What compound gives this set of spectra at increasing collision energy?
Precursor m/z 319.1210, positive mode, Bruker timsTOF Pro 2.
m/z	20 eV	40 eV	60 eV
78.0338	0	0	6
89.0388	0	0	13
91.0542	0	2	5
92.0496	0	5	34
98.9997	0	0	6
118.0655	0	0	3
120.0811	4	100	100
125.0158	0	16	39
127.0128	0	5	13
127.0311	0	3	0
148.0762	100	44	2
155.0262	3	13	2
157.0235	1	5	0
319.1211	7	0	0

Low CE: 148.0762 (C9H10NO+) most intense. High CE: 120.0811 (C8H10N+) most intense.
adduct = [M+H]+
fragments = 155.0262 C8H8ClO+; 148.0762 C9H10NO+; 125.0158 C7H6Cl+; 120.0811 C8H10N+; 92.0496 C6H6N+; 89.0388 C7H5+
formula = C17H19ClN2O2
smiles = COc1cccc(Cl)c1CNC(=O)CCCc1ccccn1
name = N-[(2-chloro-6-methoxyphenyl)methyl]-4-(pyridin-2-yl)butanamide
